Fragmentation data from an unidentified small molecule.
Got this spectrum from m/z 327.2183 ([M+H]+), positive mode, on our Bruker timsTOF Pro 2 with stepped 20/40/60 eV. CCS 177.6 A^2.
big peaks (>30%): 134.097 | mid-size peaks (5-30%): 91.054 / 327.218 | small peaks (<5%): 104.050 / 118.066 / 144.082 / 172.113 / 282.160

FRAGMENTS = 172.113 C12H14N+, 134.097 C9H12N+, 118.066 C8H8N+, 91.054 C7H7+
DIAGNOSTIC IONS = 91.054 = benzyl/tropylium
FORMULA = C19H26N4O
SMILES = Cc1cnn(C2CCCN(C(=O)C(c3ccccc3)N(C)C)C2)c1
